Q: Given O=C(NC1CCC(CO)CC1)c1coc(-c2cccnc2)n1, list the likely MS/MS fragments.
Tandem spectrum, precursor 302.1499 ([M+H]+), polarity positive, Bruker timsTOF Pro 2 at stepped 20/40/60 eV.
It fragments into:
mz,intensity,formula
79.042,26,C5H5N+
95.086,16,C7H11+
117.045,27,C7H5N2+
135.056,31,C7H7N2O+
173.035,47,C9H5N2O2+
190.062,52,C9H8N3O2+
302.151,100,C16H20N3O3+
